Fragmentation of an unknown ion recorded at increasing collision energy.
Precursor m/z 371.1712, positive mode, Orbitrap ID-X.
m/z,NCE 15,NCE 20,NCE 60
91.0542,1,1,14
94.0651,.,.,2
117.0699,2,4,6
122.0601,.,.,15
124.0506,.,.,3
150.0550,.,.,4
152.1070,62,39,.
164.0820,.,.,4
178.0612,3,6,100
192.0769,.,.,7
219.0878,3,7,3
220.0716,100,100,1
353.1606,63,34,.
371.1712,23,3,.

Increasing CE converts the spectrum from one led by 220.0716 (C10H10N3O3+) to one led by 178.0612 (C8H8N3O2+).
1. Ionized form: [M+H]+
2. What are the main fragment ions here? 353.1606 C19H21N4O3+, 220.0716 C10H10N3O3+, 178.0612 C8H8N3O2+, 152.1070 C9H14NO+, 91.0542 C7H7+
3. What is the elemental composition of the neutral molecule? C19H22N4O4
4. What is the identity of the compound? N-(1-benzyl-2-hydroxy-ethyl)-3-(5-methyl-2,7-dioxo-1,4-dihydropyrazolo[1,5-a]pyrimidin-6-yl)propanamide
5. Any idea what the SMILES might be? Cc1[nH]c2cc(=O)[nH]n2c(=O)c1CCC(=O)NC(CO)Cc1ccccc1
